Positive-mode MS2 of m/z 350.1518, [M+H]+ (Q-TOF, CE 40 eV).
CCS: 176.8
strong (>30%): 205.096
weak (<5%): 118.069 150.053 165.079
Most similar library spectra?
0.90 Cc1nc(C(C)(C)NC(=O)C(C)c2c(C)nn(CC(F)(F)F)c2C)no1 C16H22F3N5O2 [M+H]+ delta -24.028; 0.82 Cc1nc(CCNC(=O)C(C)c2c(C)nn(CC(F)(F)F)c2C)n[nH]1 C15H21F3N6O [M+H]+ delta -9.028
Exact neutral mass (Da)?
349.1436
Which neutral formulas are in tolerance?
C10H17F6N7 (-1.3 ppm), C17H20FN3O4 (+2.1 ppm), C15H22F3N3OS (+2.7 ppm), C13H19N9OS (+3.4 ppm), C22H20FNO2 (-9.4 ppm); 63 CHNOPSFCl formulas within 10 ppm
Give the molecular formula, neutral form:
C15H22F3N3OS
Key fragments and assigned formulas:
205.096 C9H12F3N2+, 118.069 C5H12NS+
Anyone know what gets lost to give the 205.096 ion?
C6H11NOS
Structure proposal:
Cc1nn(CC(F)(F)F)c(C)c1C(C)C(=O)N1CCCSCC1
